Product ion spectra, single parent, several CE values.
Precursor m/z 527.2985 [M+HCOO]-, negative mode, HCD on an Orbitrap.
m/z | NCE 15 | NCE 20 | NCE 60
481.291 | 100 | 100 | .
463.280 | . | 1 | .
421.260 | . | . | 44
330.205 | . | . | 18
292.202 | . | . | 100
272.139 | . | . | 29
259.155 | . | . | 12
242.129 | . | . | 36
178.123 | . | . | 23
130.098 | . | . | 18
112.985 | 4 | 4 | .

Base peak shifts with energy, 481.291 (C26H37N6O3-) first, then 292.202 (C16H26N3O2-) at the top of the ramp.
{"formula": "C26H38N6O3", "smiles": "NC(=O)C(Cc1ccccc1)NC(=O)C(CCCN=C(N)N)NC(=O)C12CC3CC(CC(C3)C1)C2"}
